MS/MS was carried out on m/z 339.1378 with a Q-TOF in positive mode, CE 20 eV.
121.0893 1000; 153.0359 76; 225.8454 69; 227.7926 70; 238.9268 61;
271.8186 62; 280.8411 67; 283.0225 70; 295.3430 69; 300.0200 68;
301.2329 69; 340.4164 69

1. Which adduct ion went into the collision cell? [M+NH4]+
2. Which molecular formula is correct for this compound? C16H19NO4S
3. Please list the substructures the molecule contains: methoxy; aniline nitrogen; sulfonamide; benzene ring
4. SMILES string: CCc1ccccc1NS(=O)(=O)c1cc(OC)ccc1OC
5. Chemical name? N-(2-ethylphenyl)-2,5-dimethoxybenzene-1-sulfonamide
